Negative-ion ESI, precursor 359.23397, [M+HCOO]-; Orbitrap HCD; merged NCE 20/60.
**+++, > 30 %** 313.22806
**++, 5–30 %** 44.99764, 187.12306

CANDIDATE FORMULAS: C20H30N2O (-0.1 ppm), C10H28F2N8O (+1.1 ppm), C15H30F4N2 (+4.0 ppm), C13H27FN8 (+4.8 ppm); 5 CHNOPSFCl formulas within 5 ppm
FORMULA: C20H30N2O
NEUTRAL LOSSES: CH2O2 (formic acid from the adduct) to 313.22806
NAME: N-{1H,2H,3H,5H,6H,7H,8H-CYCLOPENTA[B]QUINOLIN-9-YL}-2-PROPYLPENTANAMIDE
SMILES: CCCC(CCC)C(=O)Nc1c2c(nc3c1CCC3)CCCC2
